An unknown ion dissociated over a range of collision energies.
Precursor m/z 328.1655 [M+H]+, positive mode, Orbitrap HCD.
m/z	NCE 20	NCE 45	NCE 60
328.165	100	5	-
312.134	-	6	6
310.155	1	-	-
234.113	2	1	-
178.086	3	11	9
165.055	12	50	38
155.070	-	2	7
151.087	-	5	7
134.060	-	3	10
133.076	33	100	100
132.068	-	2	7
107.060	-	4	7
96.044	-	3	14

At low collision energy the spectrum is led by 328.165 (C18H22N3O3+); at high energy, 133.076 (C8H9N2+) takes over.
Assign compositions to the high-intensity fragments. 178.086 C10H12NO2+; 165.055 C9H9O3+; 133.076 C8H9N2+; 96.044 C5H6NO+
Q: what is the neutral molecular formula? C18H21N3O3
Give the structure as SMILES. COc1ccc(C(=O)N(C)C2CN(c3ccccn3)C2)cc1OC
